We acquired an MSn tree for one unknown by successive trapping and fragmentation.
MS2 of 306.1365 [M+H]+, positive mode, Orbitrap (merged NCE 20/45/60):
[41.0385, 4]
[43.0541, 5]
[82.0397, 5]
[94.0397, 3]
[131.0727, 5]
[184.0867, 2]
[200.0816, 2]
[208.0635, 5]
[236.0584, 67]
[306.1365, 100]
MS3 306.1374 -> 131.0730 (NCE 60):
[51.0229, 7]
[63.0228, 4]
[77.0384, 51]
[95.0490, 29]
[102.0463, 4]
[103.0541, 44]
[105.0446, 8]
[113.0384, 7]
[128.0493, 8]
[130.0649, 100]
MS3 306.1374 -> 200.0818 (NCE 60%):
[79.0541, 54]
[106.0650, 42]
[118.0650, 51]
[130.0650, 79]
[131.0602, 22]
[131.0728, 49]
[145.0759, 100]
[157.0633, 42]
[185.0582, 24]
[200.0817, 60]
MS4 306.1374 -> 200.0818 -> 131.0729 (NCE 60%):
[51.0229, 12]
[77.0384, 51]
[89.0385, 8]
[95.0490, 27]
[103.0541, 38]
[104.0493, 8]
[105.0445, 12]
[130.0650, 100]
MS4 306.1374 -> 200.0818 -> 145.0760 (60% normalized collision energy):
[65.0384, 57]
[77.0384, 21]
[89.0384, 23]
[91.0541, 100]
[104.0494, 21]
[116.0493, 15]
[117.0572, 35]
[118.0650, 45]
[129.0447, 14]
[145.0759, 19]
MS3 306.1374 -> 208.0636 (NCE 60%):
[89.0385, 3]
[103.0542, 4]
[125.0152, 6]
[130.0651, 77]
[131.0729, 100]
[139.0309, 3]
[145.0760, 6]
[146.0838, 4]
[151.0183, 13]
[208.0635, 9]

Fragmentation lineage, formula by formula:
C16H21ClN3O+ -(C5H11Cl)-> C11H10N3O+ -(C2HNO)-> C9H9N2+
C16H21ClN3O+ -(C6H10O)-> C10H11ClN3+
Formula	C16H20ClN3O
Smiles	Cc1c(Cl)cccc1-n1ccnc(NCCC(C)C)c1=O
